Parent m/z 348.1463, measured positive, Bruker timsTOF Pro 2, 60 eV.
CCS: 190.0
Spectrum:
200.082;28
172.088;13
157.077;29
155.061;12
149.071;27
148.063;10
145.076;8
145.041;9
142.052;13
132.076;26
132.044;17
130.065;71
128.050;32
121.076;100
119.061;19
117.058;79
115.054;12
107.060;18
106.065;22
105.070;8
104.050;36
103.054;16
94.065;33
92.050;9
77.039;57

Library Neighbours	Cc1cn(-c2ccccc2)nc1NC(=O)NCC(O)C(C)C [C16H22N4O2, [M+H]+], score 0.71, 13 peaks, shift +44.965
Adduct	[M+H]+
Formula	C19H17N5O2
Fragments	121.076 C7H9N2+; 117.058 C8H7N+; 77.039 C6H5+
Diagnostic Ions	77.039 = phenyl
Smiles	c12ccc(NC(=O)Nc3nn(-c4ccccc4)cc3C)cc1CC(=O)N2
